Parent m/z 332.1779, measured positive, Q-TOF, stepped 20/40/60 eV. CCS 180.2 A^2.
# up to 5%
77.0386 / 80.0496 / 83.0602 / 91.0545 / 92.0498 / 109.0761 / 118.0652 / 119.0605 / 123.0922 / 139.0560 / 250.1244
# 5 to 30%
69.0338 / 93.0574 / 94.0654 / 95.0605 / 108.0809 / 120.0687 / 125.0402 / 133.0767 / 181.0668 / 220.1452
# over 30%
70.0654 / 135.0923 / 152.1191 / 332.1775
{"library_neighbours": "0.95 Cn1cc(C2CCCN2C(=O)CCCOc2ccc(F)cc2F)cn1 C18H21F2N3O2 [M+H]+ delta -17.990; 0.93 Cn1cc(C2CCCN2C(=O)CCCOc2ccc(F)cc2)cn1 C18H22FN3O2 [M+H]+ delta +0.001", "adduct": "[M+H]+", "neutral_mass": "331.1696", "candidate_formulas": "C9H24F2N7O2P (+2.7 ppm), C18H22FN3O2 (+3.1 ppm), C14H28ClF2NO3 (-5.9 ppm), C11H27F2N5S2 (+9.1 ppm); 36 CHNOPSFCl formulas within 10 ppm", "formula": "C18H22FN3O2", "fragments": "181.0668 C10H10FO2+; 125.0402 C7H6FO+; 108.0809 C7H10N+; 95.0605 C5H7N2+; 94.0654 C6H8N+; 93.0574 C6H7N+; 70.0654 C4H8N+; 69.0338 C4H5O+", "diagnostic_ions": "77.0386 = phenyl, 70.0654 = pyrrolinium (proline/pyrrolidine immonium)", "smiles": "Cn1cc(C2CCCN2C(=O)CCCOc2ccccc2F)cn1"}
